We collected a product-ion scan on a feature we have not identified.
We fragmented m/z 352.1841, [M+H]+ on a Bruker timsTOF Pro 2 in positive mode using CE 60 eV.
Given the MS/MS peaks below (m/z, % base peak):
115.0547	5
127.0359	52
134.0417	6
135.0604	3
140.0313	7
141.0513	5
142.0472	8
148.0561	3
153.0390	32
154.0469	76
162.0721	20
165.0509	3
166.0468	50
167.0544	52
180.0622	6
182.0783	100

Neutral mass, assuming [M+H]+: 352.1841 - 1.0073 = 351.1768 Da.
My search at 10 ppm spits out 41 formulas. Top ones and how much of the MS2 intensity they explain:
C18H23F2N3O2 +2.8 ppm, 99%
C17H25N3O5 -7.4 ppm, 89%
C23H23F2N -8.6 ppm, 97%
Coverage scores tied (C18H23F2N3O2, C23H23F2N); formula set to C18H23F2N3O2 (+2.8 ppm, RDBE 8).
Interpreting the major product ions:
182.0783 C10H10F2N+, loss of C8H14N2O2
167.0544 C9H7F2N+, loss of C9H17N2O2
166.0468 C9H6F2N+, loss of C9H18N2O2
154.0469 C8H6F2N+, loss of C10H18N2O2
127.0359 C7H5F2+, loss of C11H19N3O2
Structure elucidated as CC(=O)NC1CCCN(C(=O)CN2CCCc3cc(F)c(F)cc32)C1; its formula is C18H23F2N3O2.
